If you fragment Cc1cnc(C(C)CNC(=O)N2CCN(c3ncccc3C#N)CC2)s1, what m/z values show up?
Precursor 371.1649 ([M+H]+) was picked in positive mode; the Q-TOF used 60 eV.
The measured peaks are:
73.011:9 100.022:4 103.029:2 105.045:2 112.022:23 119.061:3 126.037:24 127.045:29 140.053:100 146.072:32 172.088:3 173.083:3 183.059:15
CCS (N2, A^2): 191.3
